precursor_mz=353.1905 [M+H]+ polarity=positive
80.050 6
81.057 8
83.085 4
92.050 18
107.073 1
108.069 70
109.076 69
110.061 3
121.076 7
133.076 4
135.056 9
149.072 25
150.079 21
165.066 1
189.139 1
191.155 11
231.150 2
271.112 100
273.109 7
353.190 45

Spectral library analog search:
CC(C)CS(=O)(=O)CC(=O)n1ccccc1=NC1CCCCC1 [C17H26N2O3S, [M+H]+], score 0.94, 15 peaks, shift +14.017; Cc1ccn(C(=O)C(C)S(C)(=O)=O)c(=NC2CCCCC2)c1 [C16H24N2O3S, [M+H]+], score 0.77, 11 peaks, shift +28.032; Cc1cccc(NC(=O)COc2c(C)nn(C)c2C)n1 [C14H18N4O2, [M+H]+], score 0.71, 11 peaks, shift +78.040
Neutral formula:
C18H28N2O3S
Formula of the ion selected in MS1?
C18H29N2O3S+
Connectivity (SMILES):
Cc1ccn(C(=O)CS(=O)(=O)CC(C)C)c(=NC2CCCCC2)c1
Instrument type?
Bruker timsTOF Pro 2
Energy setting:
20/40/60 eV combined
Collision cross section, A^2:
186.8
